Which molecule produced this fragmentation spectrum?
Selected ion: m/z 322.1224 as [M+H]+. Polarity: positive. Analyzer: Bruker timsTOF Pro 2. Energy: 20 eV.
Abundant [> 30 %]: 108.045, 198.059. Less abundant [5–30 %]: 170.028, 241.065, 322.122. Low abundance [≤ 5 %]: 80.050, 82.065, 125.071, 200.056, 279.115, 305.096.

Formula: C15H19N3O3S
Smiles: CCOC(=O)c1sc(C(C)NC(=O)c2cccn2C)nc1C
